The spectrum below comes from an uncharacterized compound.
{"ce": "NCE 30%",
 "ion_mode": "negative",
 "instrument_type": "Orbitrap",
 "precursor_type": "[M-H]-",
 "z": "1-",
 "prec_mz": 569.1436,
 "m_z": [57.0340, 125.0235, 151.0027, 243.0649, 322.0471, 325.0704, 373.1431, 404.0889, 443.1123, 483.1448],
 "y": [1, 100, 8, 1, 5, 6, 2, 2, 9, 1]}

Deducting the [M-H]- adduct from the precursor gives 569.1436 + 1.0073 = 570.1509 Da.
5 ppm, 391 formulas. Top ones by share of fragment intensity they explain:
C31H29F3O3S2 -0.3 ppm, 100%
C25H23FN6O9 -0.3 ppm, 100%
C32H26O10 -3.0 ppm, 100%
Result: C32H26O10 (-3.0 ppm, RDBE 20). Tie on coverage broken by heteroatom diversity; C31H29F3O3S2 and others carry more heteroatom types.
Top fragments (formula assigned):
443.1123 C26H19O7-, loss of C6H6O3
325.0704 C18H13O6-, loss of C14H12O4
322.0471 C18H10O6-, loss of C14H15O4
151.0027 C7H3O4-, loss of C25H22O6
125.0235 C6H5O3-, loss of C26H20O7
Hit: (-)-CHAMAEJASMENIN B, C32H26O10, COc1ccc(C2Oc3cc(O)cc(O)c3C(=O)C2C2C(=O)c3c(O)cc(O)cc3OC2c2ccc(OC)cc2)cc1
Exact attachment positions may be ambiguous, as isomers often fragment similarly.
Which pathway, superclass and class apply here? Shikimates and Phenylpropanoids / Flavonoids
In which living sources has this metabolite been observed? Stellera chamaejasme, Wikstroemia sikokiana, Wikstroemia indica
